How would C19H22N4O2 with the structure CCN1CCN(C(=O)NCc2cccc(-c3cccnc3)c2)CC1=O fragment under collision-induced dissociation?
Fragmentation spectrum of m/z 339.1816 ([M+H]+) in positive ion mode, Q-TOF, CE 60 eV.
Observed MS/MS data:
strong (>30%): 167.0738 168.0804 169.0886
medium (5-30%): 115.0548 127.0875 141.0699 166.0663 211.0870
weak (<5%): 72.0812 99.0922 139.0546 140.0611 154.0659
